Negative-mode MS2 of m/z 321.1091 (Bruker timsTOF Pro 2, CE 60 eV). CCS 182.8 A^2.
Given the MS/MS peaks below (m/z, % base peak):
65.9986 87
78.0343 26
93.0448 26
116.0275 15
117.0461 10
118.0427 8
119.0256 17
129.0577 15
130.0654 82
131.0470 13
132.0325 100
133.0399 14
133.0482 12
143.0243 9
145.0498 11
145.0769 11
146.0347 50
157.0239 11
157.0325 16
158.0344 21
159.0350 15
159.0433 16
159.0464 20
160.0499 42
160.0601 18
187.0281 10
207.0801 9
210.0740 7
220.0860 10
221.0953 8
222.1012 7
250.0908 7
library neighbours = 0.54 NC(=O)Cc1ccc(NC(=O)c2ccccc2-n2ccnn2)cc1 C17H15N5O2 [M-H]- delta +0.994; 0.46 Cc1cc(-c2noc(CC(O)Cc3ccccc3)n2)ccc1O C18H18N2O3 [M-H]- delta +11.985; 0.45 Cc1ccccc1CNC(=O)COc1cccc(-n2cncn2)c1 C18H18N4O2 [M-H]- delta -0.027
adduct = [M-H]-
neutral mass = 322.1178
candidate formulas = C16H14N6O2 (-4.5 ppm), C13H17F3N2O4 (+7.2 ppm), C11H17F3N6S (-7.4 ppm), C18H20ClFO2 (+8.7 ppm); 61 CHNOPSFCl formulas within 10 ppm
formula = C16H14N6O2
fragments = 146.0347 C7H4N3O-, 133.0399 C7H5N2O-, 119.0256 C6H3N2O-, 118.0427 C6H4N3-, 93.0448 C5H5N2-, 78.0343 C5H4N-
smiles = Cc1cccc(-n2cc(C(=O)Nc3cnccc3C(N)=O)nn2)c1
